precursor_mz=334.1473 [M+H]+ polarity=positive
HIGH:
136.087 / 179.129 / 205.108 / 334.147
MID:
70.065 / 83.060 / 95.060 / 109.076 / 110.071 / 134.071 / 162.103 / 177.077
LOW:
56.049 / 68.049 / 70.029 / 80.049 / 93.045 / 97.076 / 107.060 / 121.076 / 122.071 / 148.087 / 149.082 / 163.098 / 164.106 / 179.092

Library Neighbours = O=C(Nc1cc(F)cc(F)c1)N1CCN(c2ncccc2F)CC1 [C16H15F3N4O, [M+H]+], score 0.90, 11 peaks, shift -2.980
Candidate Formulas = C16H17F2N5O (-0.3 ppm), C15H21F2NO5 (+3.7 ppm), C13H23F4NO2S (+4.4 ppm); 23 CHNOPSFCl formulas within 5 ppm
Formula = C16H17F2N5O
Groups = urea, benzene ring, piperazine, aryl fluoride
Name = N-(3,5-difluorophenyl)-4-(6-methylpyridazin-3-yl)piperazine-1-carboxamide
Smiles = Cc1ccc(N2CCN(C(=O)Nc3cc(F)cc(F)c3)CC2)nn1
Instrument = Orbitrap ID-X
Collision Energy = stepped or merged NCE 20/30/60
